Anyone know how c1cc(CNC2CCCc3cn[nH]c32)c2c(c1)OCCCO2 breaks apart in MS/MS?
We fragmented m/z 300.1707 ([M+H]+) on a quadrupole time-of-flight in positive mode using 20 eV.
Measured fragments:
121.076 44 C7H9N2+
163.076 100 C10H11O2+
180.103 20 C10H14NO2+
283.144 3 C17H19N2O2+
300.171 31 C17H22N3O2+
